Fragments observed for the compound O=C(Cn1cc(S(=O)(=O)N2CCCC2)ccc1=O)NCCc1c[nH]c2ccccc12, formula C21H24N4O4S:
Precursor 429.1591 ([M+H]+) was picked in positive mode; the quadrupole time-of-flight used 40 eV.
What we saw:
large (> 30 %): 269.060, 241.065, 200.002 [C7H6NO4S+]
medium (5–30 %): 177.104, 172.007 [C6H6NO3S+], 149.108, 144.082 [C10H10N+]
small (≤ 5 %): 152.035, 134.028 [C4H8NO2S+], 108.045 [C6H6NO+], 80.051 [C5H6N+]
